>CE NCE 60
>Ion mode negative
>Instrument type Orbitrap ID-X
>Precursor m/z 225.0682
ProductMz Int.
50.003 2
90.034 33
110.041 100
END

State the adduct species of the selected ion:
[M-H]-
exact_mass_neutral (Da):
226.0754
Which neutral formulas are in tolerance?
C10H11FN2O3 (+0.5 ppm), C11H15O3P (-1.8 ppm), C7H12F2N2O4 (-4.6 ppm); 8 CHNOPSFCl formulas within 5 ppm
Neutral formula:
C10H11FN2O3
Proposed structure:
CCNC(=O)Nc1cccc(F)c1C(=O)O
